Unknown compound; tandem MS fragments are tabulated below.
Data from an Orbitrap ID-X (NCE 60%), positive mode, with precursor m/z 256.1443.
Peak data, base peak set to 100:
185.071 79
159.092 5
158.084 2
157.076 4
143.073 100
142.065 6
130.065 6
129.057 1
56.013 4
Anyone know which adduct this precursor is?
[M+H]+
Exact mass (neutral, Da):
255.1372
Precursor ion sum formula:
C15H18N3O+
Main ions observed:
185.071 C11H9N2O+; 159.092 C10H11N2+; 157.076 C10H9N2+; 143.073 C10H9N+; 142.065 C10H8N+; 130.065 C9H8N+; 56.013 C2H2NO+
Assign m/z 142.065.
C10H8N+
What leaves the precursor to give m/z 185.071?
C4H9N
So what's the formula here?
C15H17N3O
How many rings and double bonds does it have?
9
Functional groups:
urea; benzene ring; pyridine
Proposed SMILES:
O=C(NCc1ccc2ncccc2c1)NCC1CC1
